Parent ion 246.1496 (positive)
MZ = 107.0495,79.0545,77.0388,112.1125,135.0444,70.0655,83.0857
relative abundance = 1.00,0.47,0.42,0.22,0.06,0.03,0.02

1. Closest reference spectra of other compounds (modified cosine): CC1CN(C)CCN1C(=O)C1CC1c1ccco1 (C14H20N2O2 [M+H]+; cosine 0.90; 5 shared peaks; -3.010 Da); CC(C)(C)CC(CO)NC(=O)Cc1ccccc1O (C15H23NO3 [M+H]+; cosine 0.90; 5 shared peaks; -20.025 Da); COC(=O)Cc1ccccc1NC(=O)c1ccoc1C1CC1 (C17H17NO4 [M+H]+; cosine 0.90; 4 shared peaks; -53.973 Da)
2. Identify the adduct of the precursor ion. [M+H]+
3. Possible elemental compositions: C12H20FNO3 (-1.6 ppm), C15H19NO2 (+3.0 ppm), C10H20ClN5 (+6.5 ppm), C10H19F4NO (+8.3 ppm), C8H16FN7O (+9.3 ppm); 6 CHNOPSFCl formulas within 10 ppm
4. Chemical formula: C15H19NO2
5. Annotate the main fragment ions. 107.0495 C7H7O+, 79.0545 C6H7+, 77.0388 C6H5+
6. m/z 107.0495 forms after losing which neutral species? C8H13NO
7. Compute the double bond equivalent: 7
8. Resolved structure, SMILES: C=CC1CCN(C(=O)Cc2ccccc2O)CC1
9. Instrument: Bruker timsTOF Pro 2
10. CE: 40 eV
11. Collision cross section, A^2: 155.2
